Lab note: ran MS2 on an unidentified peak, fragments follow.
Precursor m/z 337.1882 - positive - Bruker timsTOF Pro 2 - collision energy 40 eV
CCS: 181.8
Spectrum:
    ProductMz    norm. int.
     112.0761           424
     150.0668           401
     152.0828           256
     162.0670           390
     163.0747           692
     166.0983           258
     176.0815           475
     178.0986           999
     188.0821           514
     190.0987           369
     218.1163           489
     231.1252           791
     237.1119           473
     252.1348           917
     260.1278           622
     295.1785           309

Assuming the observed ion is [M+H]+, M is 337.1882 - 1.0073 = 336.1809 Da.
Within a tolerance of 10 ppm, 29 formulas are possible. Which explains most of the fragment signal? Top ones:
C16H24N4O4 +3.5 ppm, 100%
C14H21FN8O -3.9 ppm, 83%
C16H24F4N2O -4.6 ppm, 83%
C16H24N4O4 accounts for the largest share of fragment intensity and is selected (+3.5 ppm, RDBE 7).
Taking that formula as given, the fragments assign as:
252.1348 C12H18N3O3+, loss of C4H7NO
231.1252 C12H15N4O+, loss of C4H10O3
190.0987 C10H12N3O+, loss of C6H13NO3
188.0821 C10H10N3O+, loss of C6H15NO3
178.0986 C9H12N3O+, loss of C7H13NO3
176.0815 C9H10N3O+, loss of C7H15NO3
162.0670 C8H8N3O+, loss of C8H17NO3
150.0668 C7H8N3O+, loss of C9H17NO3
112.0761 C6H10NO+, loss of C10H15N3O3
Which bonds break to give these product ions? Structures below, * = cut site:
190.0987 *c1ccc(OC)nc1N1CCN(*)CC1
188.0821 *c1ccc(OC)nc1N1CCN(*)CC1
112.0761 *CCN(CC*)C(C)=O
Best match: CCOCC(=O)Nc1ccc(OC)nc1N1CCN(C(C)=O)CC1 [C16H24N4O4]
